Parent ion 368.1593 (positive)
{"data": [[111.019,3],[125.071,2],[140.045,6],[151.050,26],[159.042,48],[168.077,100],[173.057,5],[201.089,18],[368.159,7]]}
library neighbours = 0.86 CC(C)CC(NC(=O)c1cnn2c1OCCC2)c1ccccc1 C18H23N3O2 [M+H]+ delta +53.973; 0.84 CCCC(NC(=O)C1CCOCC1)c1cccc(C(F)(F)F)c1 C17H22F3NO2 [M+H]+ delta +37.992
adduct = [M+H]+
neutral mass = 367.1508
formula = C18H20F3N3O2
fragments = 168.077 C7H10N3O2+, 159.042 C8H6F3+, 151.050 C7H7N2O2+
smiles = CC(C)C(NC(=O)c1cnn2c1OCCC2)c1cccc(C(F)(F)F)c1
instrument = Orbitrap ID-X
collision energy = NCE 30
